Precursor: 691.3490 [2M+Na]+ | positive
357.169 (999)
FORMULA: C20H22N4O
PRECURSOR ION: C40H44N8NaO2+
FRAGMENTS: 357.169 C20H22N4NaO+
RDBE: 12
INSTRUMENT: Bruker timsTOF Pro 2
COLLISION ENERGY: 40 eV
CCS: 287.8
